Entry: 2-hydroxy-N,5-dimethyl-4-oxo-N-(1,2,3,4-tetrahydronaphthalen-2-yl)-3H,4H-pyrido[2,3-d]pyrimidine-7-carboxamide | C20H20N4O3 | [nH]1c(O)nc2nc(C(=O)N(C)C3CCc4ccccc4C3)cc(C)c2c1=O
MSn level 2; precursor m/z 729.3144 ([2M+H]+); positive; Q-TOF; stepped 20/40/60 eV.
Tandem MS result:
365.160[100%] <C20H21N4O3+>
357.100[4%]
235.087[9%]
235.081[29%] <C10H11N4O3+>
181.002[4%]
155.025[4%]
131.086[49%] <C10H11+>
131.080[12%]
82.066[6%] <C5H8N+>
Collision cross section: 260.5
